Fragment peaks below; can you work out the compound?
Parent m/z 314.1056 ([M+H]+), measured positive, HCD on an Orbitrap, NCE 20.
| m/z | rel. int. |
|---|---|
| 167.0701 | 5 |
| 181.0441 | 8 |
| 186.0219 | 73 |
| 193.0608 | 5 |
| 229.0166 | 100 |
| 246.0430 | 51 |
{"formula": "C14H19NO5S", "groups": "ester; methoxy; sulfonamide; benzene ring", "smiles": "O=S(=O)(NC1CCCC1)c1ccc(OCC(=O)OC)cc1", "name": "methyl {4-[(cyclopentylamino)sulfonyl]phenoxy}acetate"}
